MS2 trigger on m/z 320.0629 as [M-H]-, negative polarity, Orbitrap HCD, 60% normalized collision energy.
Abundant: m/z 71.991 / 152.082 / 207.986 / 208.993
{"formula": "C15H16ClN3OS", "smiles": "O=C(CN1CCCC1)Nc1nc(-c2ccc(Cl)cc2)cs1"}
